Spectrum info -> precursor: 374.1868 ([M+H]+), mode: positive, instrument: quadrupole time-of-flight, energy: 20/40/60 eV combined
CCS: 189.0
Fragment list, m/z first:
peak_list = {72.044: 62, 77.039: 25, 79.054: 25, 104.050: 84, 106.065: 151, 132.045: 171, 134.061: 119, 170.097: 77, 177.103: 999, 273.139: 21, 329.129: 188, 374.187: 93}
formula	C23H23N3O2
smiles	CN(C)C(=O)c1cccc(NCC(=O)Nc2ccccc2-c2ccccc2)c1
